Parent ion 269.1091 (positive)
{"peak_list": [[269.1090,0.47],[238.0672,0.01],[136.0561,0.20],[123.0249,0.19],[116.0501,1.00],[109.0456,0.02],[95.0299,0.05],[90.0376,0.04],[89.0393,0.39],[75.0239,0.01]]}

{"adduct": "[M+H]+", "formula": "C16H13FN2O", "fragments": "136.0561 C8H7FN+, 123.0249 C7H4FO+, 95.0299 C6H4F+", "smiles": "CN(Cc1cccc(C#N)c1)C(=O)c1ccccc1F", "instrument": "Bruker timsTOF Pro 2", "collision_energy": "stepped 20/40/60 eV", "ccs": "164.5"}
